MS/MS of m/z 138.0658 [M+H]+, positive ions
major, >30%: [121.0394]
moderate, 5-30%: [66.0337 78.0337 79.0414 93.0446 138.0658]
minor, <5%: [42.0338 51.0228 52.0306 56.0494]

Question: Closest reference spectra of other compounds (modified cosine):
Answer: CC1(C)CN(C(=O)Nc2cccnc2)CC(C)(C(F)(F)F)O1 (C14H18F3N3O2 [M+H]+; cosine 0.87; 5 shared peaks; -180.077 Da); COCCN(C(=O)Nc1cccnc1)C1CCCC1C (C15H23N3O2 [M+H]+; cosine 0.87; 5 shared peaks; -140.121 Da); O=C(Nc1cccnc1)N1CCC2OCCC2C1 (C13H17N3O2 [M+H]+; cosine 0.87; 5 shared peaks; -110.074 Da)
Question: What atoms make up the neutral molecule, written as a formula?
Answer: C6H7N3O
Question: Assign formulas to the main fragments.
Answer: 121.0394 C6H5N2O+, 93.0446 C5H5N2+, 79.0414 C5H5N+, 78.0337 C5H4N+
Question: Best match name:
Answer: isoniazid
Question: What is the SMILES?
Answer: NNC(=O)c1ccncc1
Question: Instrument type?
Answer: Orbitrap ID-X, MSn scans merged into one pseudo-MS2
Question: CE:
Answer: stepped or merged NCE 20/30/40/60
